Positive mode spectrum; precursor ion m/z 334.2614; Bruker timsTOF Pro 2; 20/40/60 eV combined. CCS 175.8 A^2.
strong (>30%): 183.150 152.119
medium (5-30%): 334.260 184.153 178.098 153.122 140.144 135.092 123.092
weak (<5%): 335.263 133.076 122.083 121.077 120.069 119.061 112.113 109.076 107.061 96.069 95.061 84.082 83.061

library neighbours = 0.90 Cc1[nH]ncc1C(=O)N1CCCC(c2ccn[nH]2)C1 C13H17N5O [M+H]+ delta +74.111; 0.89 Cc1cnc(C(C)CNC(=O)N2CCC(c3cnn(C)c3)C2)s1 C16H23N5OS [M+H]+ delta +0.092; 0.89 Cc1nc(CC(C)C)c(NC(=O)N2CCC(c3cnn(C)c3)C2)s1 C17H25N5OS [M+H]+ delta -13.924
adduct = [M+H]+
candidate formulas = C17H36ClN3O (-1.7 ppm), C18H31N5O (+3.8 ppm), C17H35NO5 (+7.8 ppm); 7 CHNOPSFCl formulas within 10 ppm
formula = C18H31N5O
fragments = 183.150 C10H19N2O+; 152.119 C8H14N3+; 123.092 C7H11N2+
name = N-[2-(1-ethylpiperidin-4-yl)ethyl]-3-(1-methyl-1H-imidazol-2-yl)pyrrolidine-1-carboxamide
smiles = c1cn(C)c(C2CCN(C(=O)NCCC3CCN(CC)CC3)C2)n1
